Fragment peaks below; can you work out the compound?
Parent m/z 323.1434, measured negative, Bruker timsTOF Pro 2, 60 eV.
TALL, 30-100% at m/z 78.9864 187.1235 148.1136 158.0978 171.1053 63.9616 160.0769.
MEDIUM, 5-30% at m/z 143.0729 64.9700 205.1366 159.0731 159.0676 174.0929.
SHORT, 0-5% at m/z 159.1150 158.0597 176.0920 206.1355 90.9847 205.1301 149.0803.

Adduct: [M-H]-
Neutral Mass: 324.1508
Precursor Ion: C16H23N2O3S-
Fragments: 187.1235 C12H15N2-; 171.1053 C12H13N-; 160.0769 C10H10NO-; 158.0978 C11H12N-; 148.1136 C10H14N-; 78.9864 CH3O2S-; 64.9700 HO2S-; 63.9616 O2S-
Formula: C16H24N2O3S
Rdbe: 6
Groups: amide; tertiary amine; benzene ring
Smiles: CCc1cccc(CC)c1NC(=O)CN1CCS(=O)(=O)CC1
